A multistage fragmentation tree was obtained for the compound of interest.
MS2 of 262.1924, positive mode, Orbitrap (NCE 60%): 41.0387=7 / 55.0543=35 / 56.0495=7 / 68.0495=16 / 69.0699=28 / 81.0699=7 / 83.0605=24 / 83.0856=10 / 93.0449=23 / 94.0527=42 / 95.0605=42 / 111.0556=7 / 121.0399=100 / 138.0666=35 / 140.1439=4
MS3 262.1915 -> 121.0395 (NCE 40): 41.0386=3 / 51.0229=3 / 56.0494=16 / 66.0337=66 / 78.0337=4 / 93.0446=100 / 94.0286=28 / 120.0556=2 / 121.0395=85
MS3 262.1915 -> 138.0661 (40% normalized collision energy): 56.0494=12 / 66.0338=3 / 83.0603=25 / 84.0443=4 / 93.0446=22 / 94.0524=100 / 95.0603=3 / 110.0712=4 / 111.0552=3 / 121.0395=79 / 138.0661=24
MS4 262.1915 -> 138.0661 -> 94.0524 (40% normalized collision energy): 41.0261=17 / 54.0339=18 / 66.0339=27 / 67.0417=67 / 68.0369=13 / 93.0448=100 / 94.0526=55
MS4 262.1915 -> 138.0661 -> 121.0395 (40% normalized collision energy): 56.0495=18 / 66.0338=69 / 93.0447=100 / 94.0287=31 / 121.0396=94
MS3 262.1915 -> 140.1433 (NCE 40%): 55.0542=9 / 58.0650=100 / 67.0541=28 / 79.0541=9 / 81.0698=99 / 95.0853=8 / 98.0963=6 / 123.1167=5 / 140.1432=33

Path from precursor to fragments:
C15H24N3O+ -(C9H19N)-> C6H5N2O+
C15H24N3O+ -(C9H16)-> C6H8N3O+ -(CH2NO)-> C5H6N2+
C15H24N3O+ -(C9H16)-> C6H8N3O+ -(H3N)-> C6H5N2O+
C15H24N3O+ -(C6H6N2O)-> C9H18N+
Adduct: [M+H]+
Formula: C15H23N3O
Smiles: CCC(NC(=O)Cc1cncnc1)C1CCCCC1
